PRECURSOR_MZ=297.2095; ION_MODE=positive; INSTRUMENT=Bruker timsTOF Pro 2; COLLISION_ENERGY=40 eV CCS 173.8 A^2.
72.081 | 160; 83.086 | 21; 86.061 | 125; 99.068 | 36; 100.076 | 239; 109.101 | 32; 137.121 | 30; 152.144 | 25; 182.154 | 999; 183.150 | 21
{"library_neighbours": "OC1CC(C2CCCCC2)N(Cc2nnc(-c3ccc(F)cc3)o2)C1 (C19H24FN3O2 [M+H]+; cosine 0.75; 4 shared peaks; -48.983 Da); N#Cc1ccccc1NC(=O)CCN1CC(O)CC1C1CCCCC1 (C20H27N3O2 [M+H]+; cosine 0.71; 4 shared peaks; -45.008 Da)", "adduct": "[M+H]+", "formula": "C15H25FN4O", "diagnostic_ions": "100.076 = methylene-morpholinium", "smiles": "C(c1ncnn1CCF)N1CCOC(C2CCCCC2)C1"}
